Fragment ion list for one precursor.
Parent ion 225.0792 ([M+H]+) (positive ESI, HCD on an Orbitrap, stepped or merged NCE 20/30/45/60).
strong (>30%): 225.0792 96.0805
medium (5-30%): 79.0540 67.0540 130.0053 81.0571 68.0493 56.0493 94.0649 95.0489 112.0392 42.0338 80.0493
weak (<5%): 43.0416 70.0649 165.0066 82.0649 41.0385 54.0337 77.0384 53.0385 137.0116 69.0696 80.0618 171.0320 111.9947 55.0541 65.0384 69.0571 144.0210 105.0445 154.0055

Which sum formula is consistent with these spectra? C11H13ClN2O. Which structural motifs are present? secondary amine; pyridine; piperidine; pyrrolidine; aryl chloride. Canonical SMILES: C12CC1CC(COc1ccc(Cl)nc1)N2. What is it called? Ropanicant.
